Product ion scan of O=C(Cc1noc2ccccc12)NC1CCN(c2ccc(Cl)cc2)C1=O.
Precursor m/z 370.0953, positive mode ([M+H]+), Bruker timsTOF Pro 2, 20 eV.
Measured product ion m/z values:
211.0638(100) <C10H12ClN2O+>
370.0960(35) <C19H17ClN3O3+>
160.0397(26) <C9H6NO2+>
194.0372(11) <C10H9ClNO+>
352.0841(8) <C19H15ClN3O2+>
140.0265(4) <C7H7ClN+>
